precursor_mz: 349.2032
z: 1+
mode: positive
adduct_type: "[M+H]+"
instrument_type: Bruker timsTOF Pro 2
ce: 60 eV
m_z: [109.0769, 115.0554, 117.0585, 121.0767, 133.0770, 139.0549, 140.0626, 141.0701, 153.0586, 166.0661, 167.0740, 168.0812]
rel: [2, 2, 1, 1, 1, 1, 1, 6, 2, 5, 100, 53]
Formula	C21H24N4O
Smiles	Cc1nn(C)cc1C1OCCC1NCc1cccc(-c2ccccn2)c1
